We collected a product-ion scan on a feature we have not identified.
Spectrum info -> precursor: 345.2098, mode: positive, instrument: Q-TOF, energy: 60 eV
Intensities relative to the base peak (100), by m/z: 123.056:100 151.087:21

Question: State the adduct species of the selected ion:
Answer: [M+H]+
Question: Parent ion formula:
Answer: C19H26FN4O+
Question: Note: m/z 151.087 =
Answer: C8H11N2O+
Question: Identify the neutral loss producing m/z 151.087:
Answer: C11H15FN2
Question: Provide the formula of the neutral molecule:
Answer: C19H25FN4O
Question: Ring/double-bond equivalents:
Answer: 9
Question: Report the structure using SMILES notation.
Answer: CCn1nc(C)c(C(=O)N2CCN(Cc3ccccc3F)CC2)c1C
